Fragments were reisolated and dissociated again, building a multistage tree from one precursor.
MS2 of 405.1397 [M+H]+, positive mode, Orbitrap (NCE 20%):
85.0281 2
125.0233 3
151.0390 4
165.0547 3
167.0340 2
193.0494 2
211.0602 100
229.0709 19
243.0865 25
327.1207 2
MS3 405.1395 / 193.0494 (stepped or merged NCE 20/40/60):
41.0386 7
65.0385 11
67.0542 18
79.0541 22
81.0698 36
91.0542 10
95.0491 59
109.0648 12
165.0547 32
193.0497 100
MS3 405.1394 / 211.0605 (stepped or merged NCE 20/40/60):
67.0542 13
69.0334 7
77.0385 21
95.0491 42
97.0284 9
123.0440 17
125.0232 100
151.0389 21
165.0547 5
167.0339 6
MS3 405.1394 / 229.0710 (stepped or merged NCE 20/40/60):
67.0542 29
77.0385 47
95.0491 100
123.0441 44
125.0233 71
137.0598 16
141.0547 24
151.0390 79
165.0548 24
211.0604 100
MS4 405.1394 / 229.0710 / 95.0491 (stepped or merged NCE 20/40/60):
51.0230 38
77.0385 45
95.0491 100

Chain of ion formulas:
C17H25O11+, minus C7H16O7 gives C10H9O4+
C17H25O11+, minus C7H14O6 gives C10H11O5+
C17H25O11+, minus C7H12O5 gives C10H13O6+, minus C4H6O5 gives C6H7O+
Proposed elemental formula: C17H24O11. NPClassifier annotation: Terpenoids / Monoterpenoids / Iridoids monoterpenoids. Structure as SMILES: COC(=O)C1=COC(OC2OC(CO)C(O)C(O)C2O)C2C(C)CC(=O)C12O. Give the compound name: Hastatoside.
